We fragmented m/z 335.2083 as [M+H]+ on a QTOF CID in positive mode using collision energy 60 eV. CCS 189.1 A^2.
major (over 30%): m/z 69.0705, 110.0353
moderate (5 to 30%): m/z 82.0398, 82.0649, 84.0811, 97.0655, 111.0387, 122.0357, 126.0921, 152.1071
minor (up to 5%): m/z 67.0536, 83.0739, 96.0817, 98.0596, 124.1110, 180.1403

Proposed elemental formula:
C17H26N4O3
Deduced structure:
CCOC(=O)c1ncn(C2CCN(C(=O)C3(C)CCC3)CC2)c1N
